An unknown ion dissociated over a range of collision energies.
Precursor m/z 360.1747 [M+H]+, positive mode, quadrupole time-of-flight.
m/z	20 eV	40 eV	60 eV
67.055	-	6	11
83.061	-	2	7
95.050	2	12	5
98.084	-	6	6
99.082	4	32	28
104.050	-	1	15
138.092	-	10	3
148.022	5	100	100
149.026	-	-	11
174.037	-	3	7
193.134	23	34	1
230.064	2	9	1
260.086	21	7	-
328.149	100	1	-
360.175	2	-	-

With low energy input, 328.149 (C18H22N3OS+) is the prominent product ion; with high energy input, 148.022 (C8H6NS+) is.
What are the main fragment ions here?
328.149 C18H22N3OS+, 260.086 C13H14N3OS+, 193.134 C11H17N2O+, 148.022 C8H6NS+, 138.092 C8H12NO+, 104.050 C7H6N+, 99.082 C6H11O+, 95.050 C6H7O+
State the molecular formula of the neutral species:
C19H25N3O2S
Structure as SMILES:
O(C)C(C)(C(=O)N1CCN(Cc2nc3ccccc3s2)CC1)C1CC1
Molecule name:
1-{4-[(1,3-benzothiazol-2-yl)methyl]piperazin-1-yl}-2-cyclopropyl-2-methoxypropan-1-one
